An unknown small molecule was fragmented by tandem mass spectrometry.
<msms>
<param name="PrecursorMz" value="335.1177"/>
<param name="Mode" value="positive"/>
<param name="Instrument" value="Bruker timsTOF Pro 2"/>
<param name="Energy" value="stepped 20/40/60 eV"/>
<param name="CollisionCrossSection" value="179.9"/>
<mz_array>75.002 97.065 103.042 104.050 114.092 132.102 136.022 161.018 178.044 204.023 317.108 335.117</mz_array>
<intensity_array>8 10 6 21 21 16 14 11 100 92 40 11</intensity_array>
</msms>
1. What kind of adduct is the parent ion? [M+H]+
2. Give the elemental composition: C15H18N4O3S
3. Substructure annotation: alcohol; urea; benzene ring
4. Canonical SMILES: N(CC1(O)CCOCC1)C(=O)Nc1nnc(-c2ccccc2)s1
